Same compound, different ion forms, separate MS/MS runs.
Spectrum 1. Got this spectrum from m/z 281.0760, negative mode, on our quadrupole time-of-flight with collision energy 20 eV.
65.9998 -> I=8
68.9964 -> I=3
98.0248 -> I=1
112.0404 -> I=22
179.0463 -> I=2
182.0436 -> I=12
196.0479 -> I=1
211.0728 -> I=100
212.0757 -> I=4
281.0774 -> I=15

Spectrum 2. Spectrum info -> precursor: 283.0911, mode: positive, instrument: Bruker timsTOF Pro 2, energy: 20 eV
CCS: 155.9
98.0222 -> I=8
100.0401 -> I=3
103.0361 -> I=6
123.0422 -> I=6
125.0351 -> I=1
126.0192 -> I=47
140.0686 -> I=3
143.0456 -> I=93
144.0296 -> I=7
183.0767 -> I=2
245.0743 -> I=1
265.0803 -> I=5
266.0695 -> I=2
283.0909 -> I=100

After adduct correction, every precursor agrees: 282.0833 from 281.0760 as [M-H]-, 282.0838 from 283.0911 as [M+H]+.
1. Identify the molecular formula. C10H13F3N2O4
2. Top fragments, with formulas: from the [M+H]+ precursor, 265.0803 C10H12F3N2O3+, 143.0456 C5H7N2O3+, 123.0422 C5H6F3+, 103.0361 C5H5F2+, 98.0222 C2H3F3N+
3. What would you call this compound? 3-methoxy-N-(1,1,1-trifluoro-2-hydroxypentan-3-yl)-1,2-oxazole-5-carboxamide
4. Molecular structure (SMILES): CCC(NC(=O)c1cc(OC)no1)C(O)C(F)(F)F
